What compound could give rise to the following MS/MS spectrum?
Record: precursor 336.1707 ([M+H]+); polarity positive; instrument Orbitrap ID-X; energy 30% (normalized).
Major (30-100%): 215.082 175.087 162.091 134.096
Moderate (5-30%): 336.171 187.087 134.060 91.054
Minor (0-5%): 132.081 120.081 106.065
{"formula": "C20H21N3O2", "rdbe": "12", "groups": "amide; benzene ring; pyrimidine", "smiles": "CCc1nc(OCC(=O)N(CC)c2ccccc2)c2ccccc2n1", "name": "N-ethyl-2-[(2-ethylquinazolin-4-yl)oxy]-N-phenylacetamide"}
